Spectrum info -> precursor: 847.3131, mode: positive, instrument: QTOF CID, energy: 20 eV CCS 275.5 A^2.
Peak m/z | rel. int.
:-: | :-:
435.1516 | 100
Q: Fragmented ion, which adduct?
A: [2M+Na]+
Q: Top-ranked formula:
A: C20H23F3N2O4
Q: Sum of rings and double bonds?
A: 9
